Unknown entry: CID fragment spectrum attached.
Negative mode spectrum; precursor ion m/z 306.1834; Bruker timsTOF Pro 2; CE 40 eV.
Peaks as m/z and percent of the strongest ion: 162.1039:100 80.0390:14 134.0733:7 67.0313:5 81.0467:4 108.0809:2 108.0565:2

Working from [M-H]-: M = 306.1834 + 1.0073 = 307.1907 Da.
Within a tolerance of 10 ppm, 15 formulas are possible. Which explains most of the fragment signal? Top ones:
C14H30NO4P -1.9 ppm, 100%
C16H25N3O3 +3.5 ppm, 100%
C14H22FN7 -4.5 ppm, 100%
The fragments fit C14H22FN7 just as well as C16H25N3O3, but the true formula is C16H25N3O3 (+3.5 ppm, RDBE 6).
The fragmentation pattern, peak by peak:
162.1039 C9H12N3-, loss of C7H12O3
134.0733 C7H8N3-, loss of C9H16O3
81.0467 C4H5N2-, loss of C12H19NO3
80.0390 C4H4N2-, loss of C12H20NO3
67.0313 C3H3N2-, loss of C13H21NO3
Substructure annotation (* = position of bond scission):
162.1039 *N(*)Cc1ccnn1C1CCCC1
81.0467 *Cc1ccnn1*
80.0390 *Cc1ccnn1*
67.0313 *c1ccnn1*
Best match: 1-[(1-cyclopentyl-1H-pyrazol-5-yl)methyl]-2-(methoxymethyl)pyrrolidine-2-carboxylic acid (C16H25N3O3), SMILES C1CCC(COC)(C(=O)O)N1Cc1ccnn1C1CCCC1
Stereochemistry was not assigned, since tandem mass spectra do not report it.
